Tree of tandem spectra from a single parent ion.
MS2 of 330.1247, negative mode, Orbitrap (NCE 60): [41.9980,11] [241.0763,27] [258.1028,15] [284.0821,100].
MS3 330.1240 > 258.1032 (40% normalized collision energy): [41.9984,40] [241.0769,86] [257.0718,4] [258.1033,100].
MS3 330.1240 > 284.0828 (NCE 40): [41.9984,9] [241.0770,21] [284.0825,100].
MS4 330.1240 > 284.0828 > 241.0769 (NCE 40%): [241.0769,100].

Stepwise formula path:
C20H16N3O2- -(C3H4O2)-> C17H12N3-
C20H16N3O2- -(C2H6O)-> C18H10N3O- -(CHNO)-> C17H9N2-
{"adduct": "[M-H]-", "formula": "C20H17N3O2", "smiles": "CCOC(=O)Nc1cccc(-c2nccc3c2[nH]c2ccccc23)c1"}
